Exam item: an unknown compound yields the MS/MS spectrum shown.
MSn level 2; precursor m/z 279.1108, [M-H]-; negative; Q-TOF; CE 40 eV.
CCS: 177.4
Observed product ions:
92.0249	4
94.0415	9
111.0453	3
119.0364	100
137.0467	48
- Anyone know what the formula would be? C12H16N4O4
- Substructures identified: carboxylic acid, amide
- Proposed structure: Nc1nccnc1C(=O)NC1(CC(=O)O)CCOCC1
